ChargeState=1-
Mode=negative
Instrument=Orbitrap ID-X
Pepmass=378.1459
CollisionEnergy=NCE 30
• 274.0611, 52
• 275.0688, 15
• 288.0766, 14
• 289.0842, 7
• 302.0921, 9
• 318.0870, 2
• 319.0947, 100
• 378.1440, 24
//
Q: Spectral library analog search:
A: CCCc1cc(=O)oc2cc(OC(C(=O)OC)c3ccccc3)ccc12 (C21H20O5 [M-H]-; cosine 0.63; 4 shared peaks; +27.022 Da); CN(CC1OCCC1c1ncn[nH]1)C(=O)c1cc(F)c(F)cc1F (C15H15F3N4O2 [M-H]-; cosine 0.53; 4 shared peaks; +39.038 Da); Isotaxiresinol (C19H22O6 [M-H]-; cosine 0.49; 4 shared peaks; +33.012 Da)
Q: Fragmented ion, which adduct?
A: [M-H]-
Q: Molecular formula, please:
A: C21H21N3O4
Q: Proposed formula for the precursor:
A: C21H20N3O4-
Q: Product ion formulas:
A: 302.0921 C18H12N3O2-, 288.0766 C17H10N3O2-, 274.0611 C16H8N3O2-
Q: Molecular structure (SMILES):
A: C#Cc1cccc(Nc2ncnc3cc(OCCOC)c(OCCO)cc23)c1
